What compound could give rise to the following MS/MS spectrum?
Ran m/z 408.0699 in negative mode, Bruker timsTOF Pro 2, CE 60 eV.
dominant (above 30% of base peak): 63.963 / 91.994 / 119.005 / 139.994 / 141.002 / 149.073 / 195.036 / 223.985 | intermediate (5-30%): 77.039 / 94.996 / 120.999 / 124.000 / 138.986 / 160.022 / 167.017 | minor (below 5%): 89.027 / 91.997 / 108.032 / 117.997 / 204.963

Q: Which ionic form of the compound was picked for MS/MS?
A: [M-H]-
Q: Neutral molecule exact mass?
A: 409.0766
Q: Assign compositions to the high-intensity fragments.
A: 223.985 C9H6NO2S2-; 195.036 C9H9NO2S-; 141.002 C6H5O2S-; 119.005 C3H5NO2S-; 63.963 O2S-
Q: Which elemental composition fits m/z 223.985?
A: C9H6NO2S2-
Q: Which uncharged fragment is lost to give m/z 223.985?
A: C8H12N2O3
Q: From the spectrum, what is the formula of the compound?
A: C17H19N3O5S2
Q: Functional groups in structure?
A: aniline nitrogen, sulfonamide, benzene ring, pyridine
Q: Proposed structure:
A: c1ccc(S(=O)(=O)N2CC(C)Oc3ncccc32)cc1S(=O)(=O)NC1CC1
